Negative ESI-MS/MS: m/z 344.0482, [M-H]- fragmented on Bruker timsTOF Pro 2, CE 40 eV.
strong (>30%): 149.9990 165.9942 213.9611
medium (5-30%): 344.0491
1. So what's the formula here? C13H16ClN3O4S
2. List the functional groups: alcohol; sulfonamide; pyridine; aryl chloride
3. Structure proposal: CN(C1(CO)CCOC1)S(=O)(=O)c1c[nH]c2ncc(Cl)cc12
